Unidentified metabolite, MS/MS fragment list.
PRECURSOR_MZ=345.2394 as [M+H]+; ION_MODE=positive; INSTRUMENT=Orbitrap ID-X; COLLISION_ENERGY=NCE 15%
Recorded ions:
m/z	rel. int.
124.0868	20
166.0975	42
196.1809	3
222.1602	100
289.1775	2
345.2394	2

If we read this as [M+H]+, the neutral should be 345.2394 - 1.0073 = 344.2321 Da.
The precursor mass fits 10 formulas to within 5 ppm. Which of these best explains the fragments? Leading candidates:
C18H28N6O -1.0 ppm, 100%
C23H30F2 +1.6 ppm, 1%
C10H30ClFN10 -1.8 ppm, 86%
C15H29FN6O2 -4.3 ppm, 99%
Given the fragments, C18H28N6O is the most plausible formula (-1.0 ppm; RDBE 8).
Candidate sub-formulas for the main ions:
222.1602 C12H20N3O+, loss of C6H9N3
166.0975 C8H12N3O+, loss of C10H17N3
124.0868 C6H10N3+, loss of C12H19N3O
Note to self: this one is Cc1nccc(CNC(=O)Nc2cc(C(C)(C)C)nn2C(C)(C)C)n1, C18H28N6O.
